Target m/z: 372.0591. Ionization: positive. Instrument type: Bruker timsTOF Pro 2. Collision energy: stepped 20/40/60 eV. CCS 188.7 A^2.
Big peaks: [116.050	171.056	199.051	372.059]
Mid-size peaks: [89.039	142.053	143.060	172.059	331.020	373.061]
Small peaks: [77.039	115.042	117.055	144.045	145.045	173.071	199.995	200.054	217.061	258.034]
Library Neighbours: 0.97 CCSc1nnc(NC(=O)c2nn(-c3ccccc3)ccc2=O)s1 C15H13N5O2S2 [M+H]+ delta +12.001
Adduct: [M+H]+
Formula: C16H13N5O2S2
Precursor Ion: C16H14N5O2S2+
Fragments: 199.051 C11H7N2O2+, 171.056 C10H7N2O+, 142.053 C9H6N2+
Smiles: C=CCSc1nnc(NC(=O)c2nn(-c3ccccc3)ccc2=O)s1
